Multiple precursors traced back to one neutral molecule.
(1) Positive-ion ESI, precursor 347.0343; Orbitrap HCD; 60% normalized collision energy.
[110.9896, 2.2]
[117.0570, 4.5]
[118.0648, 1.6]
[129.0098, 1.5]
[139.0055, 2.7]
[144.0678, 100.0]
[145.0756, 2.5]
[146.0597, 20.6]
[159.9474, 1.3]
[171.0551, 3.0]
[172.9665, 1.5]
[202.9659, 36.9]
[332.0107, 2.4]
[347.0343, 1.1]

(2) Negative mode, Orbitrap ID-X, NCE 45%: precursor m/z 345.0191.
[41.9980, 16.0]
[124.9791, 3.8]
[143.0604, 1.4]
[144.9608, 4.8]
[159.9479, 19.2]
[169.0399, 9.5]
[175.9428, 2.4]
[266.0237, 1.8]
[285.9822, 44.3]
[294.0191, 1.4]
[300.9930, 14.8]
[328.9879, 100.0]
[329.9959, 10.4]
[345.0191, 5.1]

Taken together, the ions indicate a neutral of 346.0270 from 347.0343 as [M+H]+, 346.0264 from 345.0191 as [M-H]-.
{"formula": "C17H12Cl2N2O2", "fragments": "from the [M-H]- precursor, 329.9959 C16H8Cl2N2O2-; 328.9879 C16H7Cl2N2O2-; 300.9930 C15H7Cl2N2O-; 159.9479 C6H2Cl2O-; 41.9980 CNO-", "smiles": "c1(C(=O)Nc2cccc3ncccc23)cc(Cl)c(OC)c(Cl)c1"}
